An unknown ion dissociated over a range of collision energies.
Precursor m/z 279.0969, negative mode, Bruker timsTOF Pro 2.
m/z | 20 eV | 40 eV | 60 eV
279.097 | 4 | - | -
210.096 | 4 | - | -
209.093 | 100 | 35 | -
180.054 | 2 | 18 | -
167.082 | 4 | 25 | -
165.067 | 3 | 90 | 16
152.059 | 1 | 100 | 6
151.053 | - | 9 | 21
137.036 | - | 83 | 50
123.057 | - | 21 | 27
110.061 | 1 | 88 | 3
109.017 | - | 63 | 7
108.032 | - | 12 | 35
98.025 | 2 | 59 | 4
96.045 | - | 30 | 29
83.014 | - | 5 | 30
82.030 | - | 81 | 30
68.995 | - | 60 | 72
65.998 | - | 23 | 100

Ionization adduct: [M-H]-
State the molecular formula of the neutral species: C11H15F3N2O3
Structure, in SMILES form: CCc1noc(C)c1C(=O)NCC(C)(O)C(F)(F)F
Name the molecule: 3-ethyl-5-methyl-N-(3,3,3-trifluoro-2-hydroxy-2-methylpropyl)-1,2-oxazole-4-carboxamide
